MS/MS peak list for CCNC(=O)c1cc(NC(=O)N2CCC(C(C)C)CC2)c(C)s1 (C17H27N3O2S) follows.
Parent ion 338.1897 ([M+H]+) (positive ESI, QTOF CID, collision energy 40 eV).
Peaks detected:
# m/e | abundance (%)
154.1236 | 100
165.9967 | 89
112.1129 | 63
112.0765 | 60
128.1441 | 39
211.0545 | 37
98.0973 | 30
126.1286 | 21
109.1020 | 16
84.0822 | 15
83.0864 | 14
69.0705 | 13
98.0608 | 9
137.0967 | 7
140.0171 | 6
111.0815 | 6
CCS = 191.1
